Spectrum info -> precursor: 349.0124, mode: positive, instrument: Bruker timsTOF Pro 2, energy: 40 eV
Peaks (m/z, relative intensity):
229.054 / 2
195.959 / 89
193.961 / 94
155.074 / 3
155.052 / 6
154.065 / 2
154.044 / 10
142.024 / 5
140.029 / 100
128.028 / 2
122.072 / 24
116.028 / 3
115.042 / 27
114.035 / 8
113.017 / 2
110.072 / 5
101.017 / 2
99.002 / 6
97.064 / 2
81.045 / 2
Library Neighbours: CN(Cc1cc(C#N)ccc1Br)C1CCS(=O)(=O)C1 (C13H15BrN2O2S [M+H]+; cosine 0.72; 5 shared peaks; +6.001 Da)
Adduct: [M+H]+
Formula: C14H13BrN4S
Fragments: 193.961 C8H5BrN+; 155.052 C6H9N3S+; 154.044 C6H8N3S+; 140.029 C5H6N3S+; 122.072 C6H8N3+; 115.042 C8H5N+; 114.035 C8H4N+; 99.002 C3H3N2S+
Smiles: C=CCn1c(C)nnc1SCc1ccc(C#N)cc1Br
